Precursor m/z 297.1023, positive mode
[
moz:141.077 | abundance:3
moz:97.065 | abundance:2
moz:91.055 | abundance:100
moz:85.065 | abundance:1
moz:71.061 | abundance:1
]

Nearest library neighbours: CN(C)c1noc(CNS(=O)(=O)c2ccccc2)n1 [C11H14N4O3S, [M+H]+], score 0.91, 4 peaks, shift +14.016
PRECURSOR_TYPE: [M+H]+
MolecularFormula: C12H16N4O3S
Q: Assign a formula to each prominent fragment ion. 141.077 C5H9N4O+; 91.055 C7H7+
Canonical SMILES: Cc1ccc(S(=O)(=O)NCc2nc(N(C)C)no2)cc1
MS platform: Bruker timsTOF Pro 2
CE: 60 eV
Collision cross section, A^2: 165.7
